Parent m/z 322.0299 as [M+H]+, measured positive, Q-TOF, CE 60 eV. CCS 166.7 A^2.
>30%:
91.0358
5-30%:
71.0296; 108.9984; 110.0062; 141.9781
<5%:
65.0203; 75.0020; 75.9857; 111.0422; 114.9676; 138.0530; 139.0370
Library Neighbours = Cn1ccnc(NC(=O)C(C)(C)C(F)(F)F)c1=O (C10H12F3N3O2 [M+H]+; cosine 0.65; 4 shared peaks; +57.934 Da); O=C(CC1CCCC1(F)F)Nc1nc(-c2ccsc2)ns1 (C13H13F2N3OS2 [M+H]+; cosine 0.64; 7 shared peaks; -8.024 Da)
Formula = C11H10F3N3OS2
Smiles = CC(C)(C(=O)Nc1nc(-c2ccsc2)ns1)C(F)(F)F
